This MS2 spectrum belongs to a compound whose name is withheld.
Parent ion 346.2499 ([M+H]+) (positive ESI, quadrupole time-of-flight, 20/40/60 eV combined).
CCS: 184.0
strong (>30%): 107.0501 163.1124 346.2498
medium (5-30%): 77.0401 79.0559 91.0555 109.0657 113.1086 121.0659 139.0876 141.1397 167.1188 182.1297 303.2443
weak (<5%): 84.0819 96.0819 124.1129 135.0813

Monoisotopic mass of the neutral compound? 345.2416
Formula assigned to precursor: C20H32N3O2+
What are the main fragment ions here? 167.1188 C9H15N2O+; 163.1124 C11H15O+; 139.0876 C7H11N2O+; 121.0659 C8H9O+; 107.0501 C7H7O+
Suggest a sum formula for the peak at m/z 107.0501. C7H7O+
Proposed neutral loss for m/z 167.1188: C11H17NO
Do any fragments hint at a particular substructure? 91.0555 = benzyl/tropylium; 77.0401 = phenyl
Top-ranked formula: C20H31N3O2
rdbe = 7
Present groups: tertiary amine; urea; benzene ring; pyrrolidine
Which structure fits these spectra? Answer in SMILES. CC(C)COc1ccccc1CNC(=O)N1CCC(N2CCCC2)C1
